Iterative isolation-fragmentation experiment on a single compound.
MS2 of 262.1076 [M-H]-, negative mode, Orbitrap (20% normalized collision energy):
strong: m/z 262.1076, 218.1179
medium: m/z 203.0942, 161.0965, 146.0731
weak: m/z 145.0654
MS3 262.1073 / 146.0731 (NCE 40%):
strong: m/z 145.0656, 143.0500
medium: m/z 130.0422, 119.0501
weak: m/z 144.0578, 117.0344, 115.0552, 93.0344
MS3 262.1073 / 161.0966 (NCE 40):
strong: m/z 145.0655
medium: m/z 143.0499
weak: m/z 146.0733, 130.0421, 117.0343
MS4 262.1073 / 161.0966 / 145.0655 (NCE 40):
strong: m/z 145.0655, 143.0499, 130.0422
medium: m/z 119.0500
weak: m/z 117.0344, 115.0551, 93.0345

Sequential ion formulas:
C14H16NO4-, minus C4H6NO3 gives C10H10O-
C14H16NO4-, minus C3H3NO3 gives C11H13O-, minus CH4 gives C10H9O-
Deduce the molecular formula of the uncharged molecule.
C14H17NO4
Inferred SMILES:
COc1ccc(C2C(C(=O)O)CCC(=O)N2C)cc1
